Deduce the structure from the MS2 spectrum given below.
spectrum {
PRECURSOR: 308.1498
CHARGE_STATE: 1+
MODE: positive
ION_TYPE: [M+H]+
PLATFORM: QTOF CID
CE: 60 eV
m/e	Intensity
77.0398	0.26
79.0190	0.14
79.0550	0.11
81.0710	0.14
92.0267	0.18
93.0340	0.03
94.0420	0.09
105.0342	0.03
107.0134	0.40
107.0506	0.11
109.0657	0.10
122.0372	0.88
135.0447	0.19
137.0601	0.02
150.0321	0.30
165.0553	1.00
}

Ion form [M+H]+; neutral M computed as 308.1498 - 1.0073 = 307.1425.
Candidates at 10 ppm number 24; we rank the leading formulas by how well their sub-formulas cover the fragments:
C16H21NO5 +1.8 ppm, 100%
C14H18FN5O2 -6.3 ppm, 100%
C15H22N3O2P -7.9 ppm, 100%
C14H23F2NO2S +2.5 ppm, 84%
C10H22N5O4P +5.2 ppm, 84%
Fragment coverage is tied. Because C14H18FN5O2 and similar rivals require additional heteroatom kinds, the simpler C16H21NO5 is chosen (+1.8 ppm; RDBE 7).
Fragment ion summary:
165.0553 C9H9O3+, loss of C7H13NO2
135.0447 C8H7O2+, loss of C8H15NO3; methylenedioxybenzyl or methoxybenzoyl
122.0372 C7H6O2+, loss of C9H16NO3
107.0506 C7H7O+, loss of C9H15NO4
92.0267 C6H4O+, loss of C10H18NO4
81.0710 C6H9+, loss of C10H13NO5
79.0550 C6H7+, loss of C10H15NO5
79.0190 C5H3O+, loss of C11H19NO4
77.0398 C6H5+, loss of C10H17NO5; phenyl
Substructure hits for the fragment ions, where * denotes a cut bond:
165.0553 *C(=O)c1ccc(OC)cc1OC
135.0447 *c1ccc(OC)cc1OC
81.0710 *C1CCC(*)CC1
79.0550 *C1CCC(*)CC1
The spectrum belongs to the C16H21NO5 compound O(C)c1ccc(C(=O)NC2CCC(C(=O)O)CC2)c(OC)c1.
